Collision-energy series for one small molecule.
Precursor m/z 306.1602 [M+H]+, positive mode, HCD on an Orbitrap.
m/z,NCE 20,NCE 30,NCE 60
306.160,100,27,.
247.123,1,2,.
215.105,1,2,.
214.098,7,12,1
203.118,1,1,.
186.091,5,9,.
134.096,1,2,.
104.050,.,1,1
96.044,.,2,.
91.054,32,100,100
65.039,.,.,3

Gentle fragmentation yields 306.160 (C19H20N3O+) as the main ion, while stronger fragmentation makes 91.054 (C7H7+) the main ion.
FRAGMENTS	214.098 C12H12N3O+; 91.054 C7H7+
FORMULA	C19H19N3O
SMILES	CN(Cc1ccccc1)Cc1cc(=O)nc(-c2ccccc2)[nH]1
